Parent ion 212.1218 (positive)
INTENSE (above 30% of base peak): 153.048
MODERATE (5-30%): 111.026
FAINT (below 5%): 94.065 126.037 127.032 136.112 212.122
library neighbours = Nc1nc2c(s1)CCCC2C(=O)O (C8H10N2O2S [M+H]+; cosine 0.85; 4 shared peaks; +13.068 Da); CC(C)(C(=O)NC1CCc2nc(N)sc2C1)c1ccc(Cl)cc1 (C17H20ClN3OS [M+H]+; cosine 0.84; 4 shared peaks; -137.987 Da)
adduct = [M+H]+
neutral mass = 211.1143
formula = C10H17N3S
fragments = 153.048 C7H9N2S+
class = Amines
name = pramipexole
smiles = CCCNC1CCc2nc(N)sc2C1
instrument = Orbitrap ID-X
collision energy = NCE 30%
